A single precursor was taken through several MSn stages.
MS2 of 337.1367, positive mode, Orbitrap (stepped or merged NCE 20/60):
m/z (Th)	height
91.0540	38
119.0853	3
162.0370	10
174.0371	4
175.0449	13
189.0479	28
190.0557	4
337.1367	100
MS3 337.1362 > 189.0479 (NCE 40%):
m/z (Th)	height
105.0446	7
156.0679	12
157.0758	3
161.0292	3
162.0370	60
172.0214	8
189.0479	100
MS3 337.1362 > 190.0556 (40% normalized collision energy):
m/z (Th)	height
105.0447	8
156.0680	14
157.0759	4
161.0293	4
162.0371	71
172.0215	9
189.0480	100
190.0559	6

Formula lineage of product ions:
C20H21N2OS+ -(C10H12O)-> C10H9N2S+
C20H21N2OS+ -(C10H11O)-> C10H10N2S+
What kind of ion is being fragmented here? [M+H]+. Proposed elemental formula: C20H20N2OS. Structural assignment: c1(-c2cc(CNC(=O)C(CC)c3ccccc3)ccn2)cccs1.
